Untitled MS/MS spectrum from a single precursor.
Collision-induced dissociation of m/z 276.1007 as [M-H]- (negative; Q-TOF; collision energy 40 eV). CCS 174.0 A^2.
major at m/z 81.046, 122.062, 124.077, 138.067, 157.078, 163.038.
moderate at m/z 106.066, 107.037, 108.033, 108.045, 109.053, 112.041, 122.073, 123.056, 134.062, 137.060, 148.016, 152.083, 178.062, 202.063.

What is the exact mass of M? 277.1063
Calculated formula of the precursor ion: C13H14N3O4-
Determine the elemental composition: C13H15N3O4
Can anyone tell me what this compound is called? 2-methyl-5-{[N-methyl-1-(5-methyl-1H-pyrazol-3-yl)formamido]methyl}furan-3-carboxylic acid
Assigned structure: n1[nH]c(C)cc1C(=O)N(C)Cc1cc(C(=O)O)c(C)o1
